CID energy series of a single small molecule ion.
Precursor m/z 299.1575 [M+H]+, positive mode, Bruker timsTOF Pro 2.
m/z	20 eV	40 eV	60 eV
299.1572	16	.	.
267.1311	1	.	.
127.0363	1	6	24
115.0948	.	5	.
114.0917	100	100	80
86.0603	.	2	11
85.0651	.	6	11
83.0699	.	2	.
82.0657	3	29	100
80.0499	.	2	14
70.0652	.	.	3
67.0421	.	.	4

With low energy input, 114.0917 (C6H12NO+) is the prominent product ion; with high energy input, 82.0657 (C5H8N+) is.
- Main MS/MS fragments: 127.0363 C7H5F2+, 114.0917 C6H12NO+, 86.0603 C4H8NO+, 85.0651 C5H9O+, 82.0657 C5H8N+, 80.0499 C5H6N+
- What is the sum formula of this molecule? C15H20F2N2O2
- Predicted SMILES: COCC1(C(=O)N(C)Cc2ccc(F)cc2F)CCCN1
